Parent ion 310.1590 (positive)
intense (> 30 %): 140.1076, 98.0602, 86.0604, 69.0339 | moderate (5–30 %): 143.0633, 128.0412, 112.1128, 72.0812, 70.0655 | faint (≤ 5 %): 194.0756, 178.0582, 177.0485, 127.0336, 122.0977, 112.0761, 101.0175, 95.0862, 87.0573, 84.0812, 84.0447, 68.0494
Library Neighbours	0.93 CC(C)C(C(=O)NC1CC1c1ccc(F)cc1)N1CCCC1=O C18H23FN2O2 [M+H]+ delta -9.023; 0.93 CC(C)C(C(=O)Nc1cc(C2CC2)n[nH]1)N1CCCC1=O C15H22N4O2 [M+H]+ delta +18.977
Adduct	[M+H]+
Neutral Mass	309.1511
Candidate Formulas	C8H23N9S2 (-0.2 ppm), C15H23N3O2S (+2.0 ppm), C14H25ClFNO3 (+3.3 ppm); 27 CHNOPSFCl formulas within 10 ppm
Formula	C15H23N3O2S
Smiles	CC(C)c1cnc(NC(=O)C(C(C)C)N2CCCC2=O)s1
Name	3-methyl-2-(2-oxopyrrolidin-1-yl)-N-[5-(propan-2-yl)-1,3-thiazol-2-yl]butanamide
Instrument	Bruker timsTOF Pro 2
Collision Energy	60 eV
Ccs	174.4
